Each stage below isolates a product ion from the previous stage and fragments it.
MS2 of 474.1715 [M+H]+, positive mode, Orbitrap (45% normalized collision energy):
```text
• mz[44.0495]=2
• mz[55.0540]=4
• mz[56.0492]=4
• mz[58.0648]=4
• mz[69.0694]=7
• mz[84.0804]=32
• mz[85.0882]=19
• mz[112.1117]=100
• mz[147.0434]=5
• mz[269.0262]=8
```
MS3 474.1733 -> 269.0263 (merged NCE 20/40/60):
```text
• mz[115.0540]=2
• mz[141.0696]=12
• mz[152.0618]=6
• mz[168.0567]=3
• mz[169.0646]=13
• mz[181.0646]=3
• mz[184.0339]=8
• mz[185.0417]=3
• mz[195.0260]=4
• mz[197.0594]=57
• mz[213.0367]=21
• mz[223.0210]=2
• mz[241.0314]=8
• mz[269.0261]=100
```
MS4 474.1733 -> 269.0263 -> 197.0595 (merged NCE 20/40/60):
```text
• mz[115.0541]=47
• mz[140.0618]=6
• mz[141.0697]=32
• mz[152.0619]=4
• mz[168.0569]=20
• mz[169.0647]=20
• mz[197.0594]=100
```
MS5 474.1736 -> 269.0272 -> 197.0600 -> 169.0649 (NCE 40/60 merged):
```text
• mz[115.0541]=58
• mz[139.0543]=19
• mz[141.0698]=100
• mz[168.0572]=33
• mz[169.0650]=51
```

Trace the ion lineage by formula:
C28H28NO4S+ -(C13H19NO)-> C15H9O3S+
Q: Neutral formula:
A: C28H27NO4S
Q: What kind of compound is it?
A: Organooxygen compounds / Carbonyl compounds
Q: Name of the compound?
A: raloxifene
Q: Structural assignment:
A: Oc1ccc(-c2sc3cc(O)ccc3c2C(=O)c2ccc(OCCN3CCCCC3)cc2)cc1
